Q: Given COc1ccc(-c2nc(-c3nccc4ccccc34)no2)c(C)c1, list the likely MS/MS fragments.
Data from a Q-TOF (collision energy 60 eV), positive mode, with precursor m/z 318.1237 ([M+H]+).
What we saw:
91.055 100 C7H7+
121.065 88 C8H9O+
77.039 45 C6H5+
149.060 40
78.047 28 C6H6+
128.050 26 C9H6N+
154.053 22 C10H6N2+
106.042 16
171.056 10 C10H7N2O+
101.039 7 C8H5+
65.039 4
116.050 4
105.034 3 C7H5O+
127.042 2 C9H5N+
89.039 2 C7H5+
